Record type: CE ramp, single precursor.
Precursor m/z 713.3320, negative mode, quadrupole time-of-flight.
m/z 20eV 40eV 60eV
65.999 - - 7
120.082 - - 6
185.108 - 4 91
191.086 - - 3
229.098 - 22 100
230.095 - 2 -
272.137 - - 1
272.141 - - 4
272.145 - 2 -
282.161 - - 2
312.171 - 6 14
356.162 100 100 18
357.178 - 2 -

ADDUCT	[2M-H]-
FORMULA	C19H23N3O4
SMILES	Cc1ccc(C)c(-n2ncc(C(=O)N3CCOC(CC(=O)O)C3)c2C)c1
